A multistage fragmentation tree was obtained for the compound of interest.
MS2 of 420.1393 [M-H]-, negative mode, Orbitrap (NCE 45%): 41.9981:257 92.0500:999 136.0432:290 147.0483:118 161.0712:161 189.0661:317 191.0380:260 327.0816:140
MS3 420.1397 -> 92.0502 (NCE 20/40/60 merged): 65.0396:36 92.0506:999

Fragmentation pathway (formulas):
C20H23FN3O4S- -(C14H17FN2O4S)-> C6H6N-
Give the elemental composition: C20H24FN3O4S
2D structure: CCN(CC)S(=O)(=O)c1cc(C(=O)NC(C)C(=O)Nc2ccccc2)ccc1F
